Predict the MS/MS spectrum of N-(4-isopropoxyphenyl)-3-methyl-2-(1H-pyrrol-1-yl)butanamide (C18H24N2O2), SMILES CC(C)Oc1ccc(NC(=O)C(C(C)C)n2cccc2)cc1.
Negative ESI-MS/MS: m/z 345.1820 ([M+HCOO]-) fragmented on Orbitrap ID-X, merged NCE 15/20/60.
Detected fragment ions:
- 44.998 / 0.14
- 106.029 / 0.03 (C6H4NO-)
- 134.024 / 1.00 (C7H4NO2-)
- 256.122 / 0.07 (C15H16N2O2-)
- 299.177 / 0.95 (C18H23N2O2-)
